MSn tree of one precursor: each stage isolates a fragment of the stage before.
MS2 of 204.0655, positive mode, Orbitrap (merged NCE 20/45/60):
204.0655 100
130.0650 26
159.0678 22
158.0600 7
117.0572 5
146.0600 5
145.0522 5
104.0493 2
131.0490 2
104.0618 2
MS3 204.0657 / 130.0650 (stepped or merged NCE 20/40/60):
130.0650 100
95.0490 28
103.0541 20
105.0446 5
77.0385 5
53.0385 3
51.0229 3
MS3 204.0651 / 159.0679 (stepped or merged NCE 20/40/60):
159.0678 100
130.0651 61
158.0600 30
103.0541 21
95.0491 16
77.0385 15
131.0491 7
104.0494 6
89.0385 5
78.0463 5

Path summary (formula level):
C11H10NO3+, minus C2H2O3 gives C9H8N+
C11H10NO3+, minus CHO2 gives C10H9NO+
adduct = [M+H]+
formula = C11H9NO3
class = Organoheterocyclic compounds / Quinolines and derivatives
smiles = O=C(O)Cn1ccc(=O)c2ccccc21
